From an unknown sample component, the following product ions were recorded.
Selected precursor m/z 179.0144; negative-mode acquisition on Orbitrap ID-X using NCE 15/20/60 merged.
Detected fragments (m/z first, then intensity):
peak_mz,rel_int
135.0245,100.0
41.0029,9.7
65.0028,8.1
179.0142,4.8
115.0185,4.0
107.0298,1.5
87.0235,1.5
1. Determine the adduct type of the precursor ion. [M-H]-
2. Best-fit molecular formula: C9H5FO3
3. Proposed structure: O=C(O)c1coc2cc(F)ccc12
